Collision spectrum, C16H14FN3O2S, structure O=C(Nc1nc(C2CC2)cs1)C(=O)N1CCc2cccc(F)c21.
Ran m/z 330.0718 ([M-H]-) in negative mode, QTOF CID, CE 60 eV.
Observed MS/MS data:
89.040 = 0.022 <C7H5-> | 109.047 = 0.051 <C7H6F-> | 114.034 = 0.065 | 116.051 = 0.042 <C8H6N-> | 134.041 = 1.000 <C8H5FN-> | 136.057 = 0.169 <C8H7FN-> | 184.052 = 0.066
CCS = 181.3
